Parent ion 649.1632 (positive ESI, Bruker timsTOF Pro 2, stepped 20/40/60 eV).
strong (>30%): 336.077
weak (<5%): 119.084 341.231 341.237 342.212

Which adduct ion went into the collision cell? [2M+Na]+
What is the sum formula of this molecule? C16H15N3O2S
Functional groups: sulfone, benzene ring
Propose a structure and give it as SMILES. O=S(=O)(Cc1nc(C2CC2)n[nH]1)c1ccc2ccccc2c1
